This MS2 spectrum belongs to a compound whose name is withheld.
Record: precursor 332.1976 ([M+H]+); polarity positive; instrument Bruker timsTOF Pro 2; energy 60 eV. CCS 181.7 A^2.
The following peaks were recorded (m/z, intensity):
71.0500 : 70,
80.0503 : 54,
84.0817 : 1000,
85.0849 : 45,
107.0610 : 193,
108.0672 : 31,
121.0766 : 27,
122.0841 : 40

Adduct [M+H]+ -> M = 332.1976 - 1.0073 = 331.1903 Da
We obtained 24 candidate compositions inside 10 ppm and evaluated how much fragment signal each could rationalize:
C11H25N9OS +0.1 ppm, 97%
C15H26FN3O4 -1.2 ppm, 97%
C18H25N3O3 +2.2 ppm, 97%
C16H30NO4P -2.8 ppm, 97%
Tied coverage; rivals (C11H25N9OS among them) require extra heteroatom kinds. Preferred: C18H25N3O3, +2.2 ppm, RDBE 8.
Product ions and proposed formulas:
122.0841 C7H10N2+, loss of C11H16NO3
107.0610 C6H7N2+, loss of C12H19NO3
84.0817 C5H10N+, loss of C13H16N2O3; tetrahydropyridinium (piperidine type)
80.0503 C5H6N+, loss of C13H20N2O3
71.0500 C4H7O+, loss of C14H19N3O2
Substructure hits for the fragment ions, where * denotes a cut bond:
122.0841 *N(C)Cc1ccncc1
107.0610 *N(*)Cc1ccncc1
84.0817 *C1CCCCN1*
80.0503 *c1ccncc1
Everything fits N-methyl-1-(oxolane-2-carbonyl)-N-[(pyridin-4-yl)methyl]piperidine-2-carboxamide, C18H25N3O3, SMILES CN(Cc1ccncc1)C(=O)C1CCCCN1C(=O)C1CCCO1.
